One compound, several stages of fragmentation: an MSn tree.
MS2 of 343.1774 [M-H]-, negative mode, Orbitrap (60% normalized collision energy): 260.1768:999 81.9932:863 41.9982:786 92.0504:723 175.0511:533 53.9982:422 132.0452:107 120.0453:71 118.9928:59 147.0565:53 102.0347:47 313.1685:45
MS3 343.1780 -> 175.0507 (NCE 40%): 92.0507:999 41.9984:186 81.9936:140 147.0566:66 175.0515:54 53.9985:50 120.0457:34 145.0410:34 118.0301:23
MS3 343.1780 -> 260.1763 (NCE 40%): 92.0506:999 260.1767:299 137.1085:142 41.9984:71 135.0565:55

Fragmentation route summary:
C18H23N4O3- -(C9H16N2O)-> C9H7N2O2-
C18H23N4O3- -(C3HNO2)-> C15H22N3O-
formula	C18H24N4O3
smiles	CN1CCC(CCNC(=O)c2ccc3c(c2)NC(=O)CNC3=O)CC1
